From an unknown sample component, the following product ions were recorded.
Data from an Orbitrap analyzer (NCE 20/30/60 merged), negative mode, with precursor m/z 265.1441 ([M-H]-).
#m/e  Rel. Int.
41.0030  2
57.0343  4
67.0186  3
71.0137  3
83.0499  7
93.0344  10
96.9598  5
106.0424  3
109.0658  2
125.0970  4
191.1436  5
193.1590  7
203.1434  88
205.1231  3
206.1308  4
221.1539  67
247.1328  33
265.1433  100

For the [M-H]- case the neutral comes to 265.1441 + 1.0073 = 266.1514 Da.
Filtering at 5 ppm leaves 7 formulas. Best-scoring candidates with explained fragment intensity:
C10H23ClN4O2 +1.6 ppm, 54%
C15H22O4 -1.6 ppm, 98%
C9H23N4O3P +2.3 ppm, 94%
The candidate C15H22O4 wins on explained fragment intensity; error -1.6 ppm, RDBE 5.
Explained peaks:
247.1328 C15H19O3-, loss of water (H2O)
221.1539 C14H21O2-, loss of carbon dioxide (CO2)
203.1434 C14H19O-, loss of CH2O3
193.1590 C13H21O-, loss of C2O3
191.1436 C13H19O-, loss of C2H2O3
93.0344 C6H5O-, loss of C9H16O3
83.0499 C5H7O-, loss of C10H14O3
Observed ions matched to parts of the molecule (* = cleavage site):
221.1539 *C(C)=C1CC2(C)C(C)CCCC2C(O)C1(*)O
Compound: CC1=C2CC3(C)C(C)CCCC3C(O)C2(O)OC1=O; Formula: C15H22O4
Similar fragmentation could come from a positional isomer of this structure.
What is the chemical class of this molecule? Lipids and lipid-like molecules > Prenol lipids > Terpene lactones
